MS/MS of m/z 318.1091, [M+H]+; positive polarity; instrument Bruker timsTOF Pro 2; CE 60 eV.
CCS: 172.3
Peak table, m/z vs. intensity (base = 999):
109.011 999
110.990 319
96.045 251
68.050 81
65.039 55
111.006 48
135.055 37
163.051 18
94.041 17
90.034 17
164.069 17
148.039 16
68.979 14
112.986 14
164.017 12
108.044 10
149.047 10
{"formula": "C15H15N3O5", "smiles": "COc1ccc(-c2noc(=O)n2Cc2cc(C)no2)cc1OC"}
